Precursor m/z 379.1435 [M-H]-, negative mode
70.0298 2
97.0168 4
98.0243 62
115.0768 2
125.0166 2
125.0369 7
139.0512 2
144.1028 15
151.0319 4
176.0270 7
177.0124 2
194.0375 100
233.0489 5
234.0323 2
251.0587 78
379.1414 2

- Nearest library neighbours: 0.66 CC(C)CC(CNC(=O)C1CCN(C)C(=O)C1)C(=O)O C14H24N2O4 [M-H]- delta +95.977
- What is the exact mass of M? 380.1503
- Molecular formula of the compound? C19H25ClN2O4
- Putative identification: 2-({[2-(3-chlorophenyl)-1-methyl-5-oxopyrrolidin-3-yl]formamido}methyl)-2-ethylbutanoic acid
- Which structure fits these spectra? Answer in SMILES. N(CC(CC)(CC)C(=O)O)C(=O)C1CC(=O)N(C)C1c1cccc(Cl)c1
- Which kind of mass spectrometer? Bruker timsTOF Pro 2
- Collision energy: 40 eV
- CCS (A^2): 193.6
